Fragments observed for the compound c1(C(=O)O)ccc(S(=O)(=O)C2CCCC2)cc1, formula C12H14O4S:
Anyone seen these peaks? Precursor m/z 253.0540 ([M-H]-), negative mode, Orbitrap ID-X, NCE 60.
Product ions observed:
63.9619;100 = O2S-|64.9697;3 = HO2S-|91.0185;4 = C6H3O-|133.0323;34 = C5H9O2S-|139.9931;85 = C6H4O2S-|155.9881;2 = C6H4O3S-|209.0635;2 = C11H13O2S-
